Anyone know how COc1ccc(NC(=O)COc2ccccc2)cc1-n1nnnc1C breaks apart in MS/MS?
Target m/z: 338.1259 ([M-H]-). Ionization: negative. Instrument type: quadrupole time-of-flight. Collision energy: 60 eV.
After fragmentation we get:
ABUNDANT: 93.035,172.052,119.025,160.052,173.025
LESS ABUNDANT: 145.028,105.033,133.041,159.044,133.028
LOW ABUNDANCE: 116.026,159.056,132.059,117.033,222.068,129.045
Collision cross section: 184.8
